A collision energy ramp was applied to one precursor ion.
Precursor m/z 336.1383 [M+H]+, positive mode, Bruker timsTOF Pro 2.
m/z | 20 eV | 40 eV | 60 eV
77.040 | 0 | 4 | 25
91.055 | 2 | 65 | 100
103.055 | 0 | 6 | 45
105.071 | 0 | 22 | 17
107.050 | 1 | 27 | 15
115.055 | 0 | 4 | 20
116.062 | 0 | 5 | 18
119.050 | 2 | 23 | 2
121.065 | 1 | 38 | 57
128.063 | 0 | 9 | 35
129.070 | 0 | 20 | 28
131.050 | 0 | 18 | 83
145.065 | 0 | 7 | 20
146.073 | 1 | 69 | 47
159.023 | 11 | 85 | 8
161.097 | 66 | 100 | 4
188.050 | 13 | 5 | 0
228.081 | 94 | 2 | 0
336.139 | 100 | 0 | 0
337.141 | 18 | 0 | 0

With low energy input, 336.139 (C16H22N3O3S+) is the prominent product ion; with high energy input, 91.055 (C7H7+) is.
- What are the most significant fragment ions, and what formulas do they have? 228.081 C9H14N3O2S+; 161.097 C11H13O+; 146.073 C5H12N3S+; 145.065 C10H9O+; 131.050 C9H7O+; 129.070 C10H9+; 128.063 C10H8+; 121.065 C8H9O+
- Candidate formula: C16H21N3O3S
- Tentative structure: COc1ccccc1C1CCCN1S(=O)(=O)c1cn(C)c(C)n1
